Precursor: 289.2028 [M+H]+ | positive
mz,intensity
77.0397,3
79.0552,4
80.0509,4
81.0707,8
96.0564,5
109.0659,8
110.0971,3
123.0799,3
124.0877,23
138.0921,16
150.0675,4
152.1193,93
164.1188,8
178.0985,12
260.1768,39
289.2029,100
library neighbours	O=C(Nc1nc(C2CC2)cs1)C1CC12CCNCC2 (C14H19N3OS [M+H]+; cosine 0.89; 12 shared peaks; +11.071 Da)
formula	C16H24N4O
smiles	CCn1nc(NC(=O)C2CC23CCNCC3)cc1C1CC1
instrument	Bruker timsTOF Pro 2
collision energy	20/40/60 eV combined
ccs	177.9
